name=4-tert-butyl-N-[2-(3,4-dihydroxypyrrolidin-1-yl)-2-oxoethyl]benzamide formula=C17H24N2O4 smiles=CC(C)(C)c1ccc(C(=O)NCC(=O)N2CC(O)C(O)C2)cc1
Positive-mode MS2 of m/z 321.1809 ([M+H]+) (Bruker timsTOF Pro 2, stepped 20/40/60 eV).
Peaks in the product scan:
86.0612:3 91.0554:7 104.0718:56 117.0708:3 118.0787:11 133.1020:4 146.0735:12 161.0972:100 218.1180:16 321.1812:3
